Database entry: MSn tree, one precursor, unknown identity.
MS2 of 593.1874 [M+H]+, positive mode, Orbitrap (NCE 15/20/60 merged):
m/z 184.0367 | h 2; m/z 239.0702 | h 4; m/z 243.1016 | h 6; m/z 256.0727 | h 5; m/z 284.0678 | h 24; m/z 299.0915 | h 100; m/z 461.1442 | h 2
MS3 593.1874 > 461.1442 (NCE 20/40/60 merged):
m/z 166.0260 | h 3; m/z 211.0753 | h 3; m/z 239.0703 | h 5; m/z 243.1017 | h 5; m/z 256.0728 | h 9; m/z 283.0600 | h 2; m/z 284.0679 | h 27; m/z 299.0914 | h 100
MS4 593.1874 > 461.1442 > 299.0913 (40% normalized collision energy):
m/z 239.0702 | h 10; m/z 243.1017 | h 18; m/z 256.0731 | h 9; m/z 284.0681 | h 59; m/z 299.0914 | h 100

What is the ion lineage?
C28H33O14+ -(C5H8O4)-> C23H25O10+ -(C6H10O5)-> C17H15O5+
FORMULA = C28H32O14
NP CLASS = Shikimates and Phenylpropanoids / Isoflavonoids / Isoflavones
SMILES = COc1ccc(-c2coc3cc(OC4OC(COC5OCC(O)(CO)C5O)C(O)C(O)C4O)c(OC)cc3c2=O)cc1
MAIN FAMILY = Rutaceae
